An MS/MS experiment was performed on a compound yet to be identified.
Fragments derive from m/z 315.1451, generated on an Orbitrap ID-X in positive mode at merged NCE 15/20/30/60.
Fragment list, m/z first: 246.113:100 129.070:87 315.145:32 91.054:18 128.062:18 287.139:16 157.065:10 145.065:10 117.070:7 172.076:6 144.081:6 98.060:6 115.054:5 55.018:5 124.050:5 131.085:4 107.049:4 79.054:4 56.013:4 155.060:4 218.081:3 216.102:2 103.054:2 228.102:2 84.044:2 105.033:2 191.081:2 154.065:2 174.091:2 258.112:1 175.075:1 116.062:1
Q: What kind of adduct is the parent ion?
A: [M+H]+
Q: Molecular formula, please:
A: C16H18N4O3
Q: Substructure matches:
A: carboxylic acid, amide, benzene ring, pyrrolidine
Q: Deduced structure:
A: O=C(O)C1CN(C(=O)CCn2ccnn2)CC1c1ccccc1
Q: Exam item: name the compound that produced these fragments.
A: rac-(3R,4S)-4-phenyl-1-[3-(1H-1,2,3-triazol-1-yl)propanoyl]pyrrolidine-3-carboxylic acid
